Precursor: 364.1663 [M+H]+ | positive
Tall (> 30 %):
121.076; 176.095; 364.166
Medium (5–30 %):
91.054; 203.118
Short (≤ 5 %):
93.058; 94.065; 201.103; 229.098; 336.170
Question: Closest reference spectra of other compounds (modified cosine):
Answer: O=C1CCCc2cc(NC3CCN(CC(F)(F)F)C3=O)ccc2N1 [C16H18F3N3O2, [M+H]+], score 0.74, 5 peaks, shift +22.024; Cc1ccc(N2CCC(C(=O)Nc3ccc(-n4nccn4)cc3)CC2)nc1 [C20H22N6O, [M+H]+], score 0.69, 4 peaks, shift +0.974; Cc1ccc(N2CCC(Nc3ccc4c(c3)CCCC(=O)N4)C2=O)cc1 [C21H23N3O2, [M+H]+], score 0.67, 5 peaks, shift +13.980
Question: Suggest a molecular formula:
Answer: C21H21N3O3
Question: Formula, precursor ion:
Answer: C21H22N3O3+
Question: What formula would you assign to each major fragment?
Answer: 336.170 C20H22N3O2+, 229.098 C13H13N2O2+, 203.118 C12H15N2O+, 176.095 C10H12N2O+, 121.076 C7H9N2+, 94.065 C6H8N+, 93.058 C6H7N+, 91.054 C7H7+
Question: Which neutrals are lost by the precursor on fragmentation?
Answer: CO (carbon monoxide) to 336.170
Question: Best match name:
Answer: 1-benzyl-3-{[4-(2-oxopyrrolidin-1-yl)phenyl]amino}pyrrolidine-2,5-dione
Question: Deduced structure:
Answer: O=C1CC(Nc2ccc(N3CCCC3=O)cc2)C(=O)N1Cc1ccccc1
Question: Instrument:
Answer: Bruker timsTOF Pro 2
Question: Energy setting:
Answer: 20/40/60 eV combined
Question: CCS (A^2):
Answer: 190.8
